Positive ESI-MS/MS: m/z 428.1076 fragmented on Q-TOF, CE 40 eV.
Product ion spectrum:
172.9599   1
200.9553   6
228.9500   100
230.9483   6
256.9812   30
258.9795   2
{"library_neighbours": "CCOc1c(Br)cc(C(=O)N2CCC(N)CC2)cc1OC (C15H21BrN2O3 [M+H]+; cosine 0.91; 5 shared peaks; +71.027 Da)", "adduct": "[M+H]+", "neutral_mass": "427.0994", "formula": "C19H26BrNO5", "fragments": "256.9812 C10H10BrO3+, 228.9500 C8H6BrO3+, 200.9553 C7H6BrO2+", "smiles": "CCOC(=O)C1(NC(=O)c2cc(Br)c(OCC)c(OC)c2)CCCCC1", "name": "ethyl 1-(3-bromo-4-ethoxy-5-methoxybenzamido)cyclohexane-1-carboxylate"}
